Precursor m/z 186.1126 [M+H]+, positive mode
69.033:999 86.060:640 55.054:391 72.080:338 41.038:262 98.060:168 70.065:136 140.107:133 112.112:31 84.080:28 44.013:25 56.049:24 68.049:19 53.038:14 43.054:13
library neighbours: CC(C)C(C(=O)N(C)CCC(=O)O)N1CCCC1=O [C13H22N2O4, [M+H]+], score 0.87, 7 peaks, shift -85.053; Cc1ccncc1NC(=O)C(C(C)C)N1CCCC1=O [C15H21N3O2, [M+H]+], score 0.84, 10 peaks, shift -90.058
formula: C9H15NO3
smiles: CC(C)C(C(=O)O)N1CCCC1=O
instrument: Orbitrap ID-X
collision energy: 60% (normalized)
